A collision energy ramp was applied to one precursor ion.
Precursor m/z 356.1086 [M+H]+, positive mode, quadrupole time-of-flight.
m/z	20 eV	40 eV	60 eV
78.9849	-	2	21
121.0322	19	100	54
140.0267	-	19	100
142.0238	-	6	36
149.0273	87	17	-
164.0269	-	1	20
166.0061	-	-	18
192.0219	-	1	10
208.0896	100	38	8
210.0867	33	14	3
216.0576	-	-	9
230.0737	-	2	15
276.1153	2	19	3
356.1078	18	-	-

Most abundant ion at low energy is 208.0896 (C12H15ClN+); at high energy it is 140.0267 (C7H7ClN+).
So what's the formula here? C17H22ClNO3S
Give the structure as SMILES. C1CCCC12CN(C(=O)CCCS(C)(=O)=O)c1c(Cl)cccc12
